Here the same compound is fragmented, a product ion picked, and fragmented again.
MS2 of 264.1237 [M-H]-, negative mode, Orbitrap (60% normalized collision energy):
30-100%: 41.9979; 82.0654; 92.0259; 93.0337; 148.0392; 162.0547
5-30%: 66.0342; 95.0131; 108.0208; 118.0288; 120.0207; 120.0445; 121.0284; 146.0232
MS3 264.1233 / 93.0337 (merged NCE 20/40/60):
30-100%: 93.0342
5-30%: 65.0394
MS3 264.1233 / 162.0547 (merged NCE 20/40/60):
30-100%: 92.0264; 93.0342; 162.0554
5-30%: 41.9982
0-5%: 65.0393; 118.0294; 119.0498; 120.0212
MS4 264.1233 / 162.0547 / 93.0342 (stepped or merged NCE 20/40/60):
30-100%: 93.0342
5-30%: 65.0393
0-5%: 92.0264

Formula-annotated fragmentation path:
C14H18NO4-, minus C8H13NO3 gives C6H5O-
- MolecularFormula: C14H19NO4
- Superclass/class: Organic acids and derivatives > Carboxylic acids and derivatives > Amino acids, peptides, and analogues
- Elucidated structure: COc1ccc(C(=O)NC(CC(C)C)C(=O)O)cc1
- Title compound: (2R)-2-[(4-methoxyphenyl)formamido]-4-methylpentanoic acid
